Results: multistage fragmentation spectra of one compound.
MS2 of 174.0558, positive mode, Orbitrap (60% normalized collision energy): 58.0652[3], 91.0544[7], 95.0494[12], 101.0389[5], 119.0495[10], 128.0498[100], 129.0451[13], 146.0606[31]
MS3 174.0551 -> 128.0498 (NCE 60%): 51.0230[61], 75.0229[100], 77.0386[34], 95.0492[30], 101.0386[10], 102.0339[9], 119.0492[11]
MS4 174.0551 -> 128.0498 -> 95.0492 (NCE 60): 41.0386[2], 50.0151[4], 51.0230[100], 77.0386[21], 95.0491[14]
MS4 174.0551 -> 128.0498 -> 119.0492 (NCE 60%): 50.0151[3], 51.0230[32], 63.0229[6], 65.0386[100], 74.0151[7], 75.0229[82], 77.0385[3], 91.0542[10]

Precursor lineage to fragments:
C10H8NO2+ -(CH2O2)-> C9H6N+
Ion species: [M+H]+. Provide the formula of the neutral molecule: C10H7NO2. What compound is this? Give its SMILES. O=C(O)c1ccc2ccccc2n1. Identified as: Quinoline-2-carboxylic acid.
